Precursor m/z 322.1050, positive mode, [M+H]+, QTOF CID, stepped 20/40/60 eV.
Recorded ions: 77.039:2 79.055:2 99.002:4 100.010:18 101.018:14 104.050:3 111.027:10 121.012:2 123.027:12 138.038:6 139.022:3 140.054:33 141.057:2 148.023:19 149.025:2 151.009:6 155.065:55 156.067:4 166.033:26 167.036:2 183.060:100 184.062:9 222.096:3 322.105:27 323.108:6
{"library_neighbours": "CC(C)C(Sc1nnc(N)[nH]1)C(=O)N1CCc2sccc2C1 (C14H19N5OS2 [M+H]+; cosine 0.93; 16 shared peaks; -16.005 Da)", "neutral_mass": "321.0970", "candidate_formulas": "C15H19N3OS2 (+2.4 ppm), C14H21ClFNO2S (+3.6 ppm), C10H21ClFNO7 (-4.2 ppm), C15H13F6N (+7.8 ppm), C9H15F4N3O5 (+9.2 ppm); 63 CHNOPSFCl formulas within 10 ppm", "formula": "C15H19N3OS2", "smiles": "c1cc2c(s1)CCN(C(=O)C(Sc1ncc[nH]1)C(C)C)C2"}
